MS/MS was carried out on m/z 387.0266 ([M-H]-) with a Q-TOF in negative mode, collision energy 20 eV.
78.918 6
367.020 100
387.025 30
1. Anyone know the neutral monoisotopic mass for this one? 388.0335
2. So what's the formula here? C17H14BrFN4O
3. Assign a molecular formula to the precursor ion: C17H13BrFN4O-
4. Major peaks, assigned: 367.020 C17H12BrN4O-, 78.918 Br-
5. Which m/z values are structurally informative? 78.918 = bromide
6. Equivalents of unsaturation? 12
7. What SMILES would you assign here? Cc1nc(C)n(-c2ccc(C(=O)Nc3ccc(Br)cc3F)cc2)n1
